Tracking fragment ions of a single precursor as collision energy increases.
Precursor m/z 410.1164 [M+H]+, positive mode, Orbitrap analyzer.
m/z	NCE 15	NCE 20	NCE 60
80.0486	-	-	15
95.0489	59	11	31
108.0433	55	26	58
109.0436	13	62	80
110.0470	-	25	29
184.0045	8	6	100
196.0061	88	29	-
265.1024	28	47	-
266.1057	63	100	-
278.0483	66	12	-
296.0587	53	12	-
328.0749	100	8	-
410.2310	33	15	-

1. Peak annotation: 328.0749 C16H14N3O3S+; 108.0433 C6H6NO+; 95.0489 C6H7O+; 80.0486 C5H6N+
2. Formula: C21H19N3O4S
3. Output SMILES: Cc1ccc(-c2noc(-c3cccc(S(=O)(=O)NCc4ccc(C)o4)c3)n2)cc1
4. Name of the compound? N-[(5-METHYLFURAN-2-YL)METHYL]-3-[3-(4-METHYLPHENYL)-1,2,4-OXADIAZOL-5-YL]BENZENE-1-SULFONAMIDE
